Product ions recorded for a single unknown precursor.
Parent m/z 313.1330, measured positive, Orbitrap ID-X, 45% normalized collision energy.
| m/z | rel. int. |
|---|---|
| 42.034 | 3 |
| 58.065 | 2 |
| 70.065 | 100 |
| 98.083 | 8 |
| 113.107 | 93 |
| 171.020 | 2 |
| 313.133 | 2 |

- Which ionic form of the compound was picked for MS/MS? [M+H]+
- Mass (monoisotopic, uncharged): 312.1256
- Calculated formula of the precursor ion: C13H21N4O3S+
- What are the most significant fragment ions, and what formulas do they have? 113.107 C6H13N2+, 98.083 C5H10N2+, 70.065 C4H8N+, 42.034 C2H4N+
- Calculated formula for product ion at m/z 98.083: C5H10N2+
- Single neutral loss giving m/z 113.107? C7H8N2O3S
- So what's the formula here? C13H20N4O3S
- IHD? 6
- Detected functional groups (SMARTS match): amide, tertiary amine, sulfonamide, benzene ring, piperazine
- Suggested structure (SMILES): CN1CCN(CC(=O)Nc2ccc(S(N)(=O)=O)cc2)CC1
- Name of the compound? 2-(4-methylpiperazin-1-yl)-N-(4-sulfamoylphenyl)acetamide
